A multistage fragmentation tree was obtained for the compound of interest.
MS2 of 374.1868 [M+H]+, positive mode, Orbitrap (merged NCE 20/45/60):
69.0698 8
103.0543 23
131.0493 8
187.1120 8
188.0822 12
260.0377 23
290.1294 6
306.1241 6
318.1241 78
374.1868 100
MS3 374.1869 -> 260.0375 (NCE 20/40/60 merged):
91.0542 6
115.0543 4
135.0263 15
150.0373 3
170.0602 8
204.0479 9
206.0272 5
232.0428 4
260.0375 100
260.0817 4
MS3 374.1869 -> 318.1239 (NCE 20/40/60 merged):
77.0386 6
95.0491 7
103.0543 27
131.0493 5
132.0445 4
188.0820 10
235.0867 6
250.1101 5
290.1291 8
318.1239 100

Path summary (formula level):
C23H24N3O2+ -(C4H8)-> C19H16N3O2+
1. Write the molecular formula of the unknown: C23H23N3O2
2. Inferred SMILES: COc1ccc(-n2nc(-c3ccc4c(c3)CCC(C)(C)O4)cc2CC#N)cc1
